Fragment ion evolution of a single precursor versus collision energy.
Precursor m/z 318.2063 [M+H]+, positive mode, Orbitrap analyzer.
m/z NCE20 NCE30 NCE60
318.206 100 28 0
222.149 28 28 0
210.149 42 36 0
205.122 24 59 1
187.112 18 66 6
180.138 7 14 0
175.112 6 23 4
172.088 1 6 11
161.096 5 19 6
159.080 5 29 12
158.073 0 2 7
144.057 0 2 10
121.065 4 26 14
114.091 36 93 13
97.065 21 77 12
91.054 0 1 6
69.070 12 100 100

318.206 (C19H28NO3+) rules the low-energy spectrum, and 69.070 (C5H9+) rules the high-energy one.
{"fragments": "222.149 C13H20NO2+, 210.149 C12H20NO2+, 205.122 C13H17O2+, 187.112 C13H15O+, 180.138 C11H18NO+, 175.112 C12H15O+, 172.088 C12H12O+, 161.096 C11H13O+", "formula": "C19H27NO3", "smiles": "C1CC(CNC(=O)C2CCCC2)(c2ccccc2OC)CCO1"}
